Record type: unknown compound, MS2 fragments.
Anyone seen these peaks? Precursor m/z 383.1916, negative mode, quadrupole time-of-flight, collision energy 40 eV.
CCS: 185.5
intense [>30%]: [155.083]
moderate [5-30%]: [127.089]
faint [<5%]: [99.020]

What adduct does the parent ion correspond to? [M+HCOO]-. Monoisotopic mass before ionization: 338.1930. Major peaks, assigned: 155.083 C7H11N2O2-, 127.089 C6H11N2O-, 99.020 C3H3N2O2-. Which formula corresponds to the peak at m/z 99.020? C3H3N2O2-. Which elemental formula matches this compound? C14H25F3N4O2. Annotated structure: CC1CN(C(=O)NCC(=O)NC(C)(C)C)CCN1CC(F)(F)F.
